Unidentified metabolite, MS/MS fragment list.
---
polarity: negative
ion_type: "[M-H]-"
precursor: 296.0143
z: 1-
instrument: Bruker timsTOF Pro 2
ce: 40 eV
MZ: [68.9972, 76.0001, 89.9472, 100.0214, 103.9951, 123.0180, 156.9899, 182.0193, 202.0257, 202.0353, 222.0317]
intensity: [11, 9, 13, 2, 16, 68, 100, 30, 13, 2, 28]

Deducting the [M-H]- adduct from the precursor gives 296.0143 + 1.0073 = 297.0216 Da.
10 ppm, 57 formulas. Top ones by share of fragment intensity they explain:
C7H13ClN5O2PS -0.1 ppm, 96%
C9H10F3N3OS2 -0.5 ppm, 100%
C7H15F3NO2PS2 -6.1 ppm, 100%
Tied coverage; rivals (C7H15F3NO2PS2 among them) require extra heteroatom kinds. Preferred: C9H10F3N3OS2, -0.5 ppm, RDBE 5.
Fragment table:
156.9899 C5H5N2S2-, loss of C4H4F3NO
103.9951 C3F2NO-, loss of C6H9FN2S2
76.0001 C2F2N-, loss of C7H9FN2OS2
68.9972 CF3-, loss of C8H9N3OS2
Each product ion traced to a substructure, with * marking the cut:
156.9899 *Sc1nnc(C2CC2)s1
68.9972 *C(F)(F)F
Final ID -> FC(F)(F)CNC(=O)CSc1nnc(C2CC2)s1 | C9H10F3N3OS2
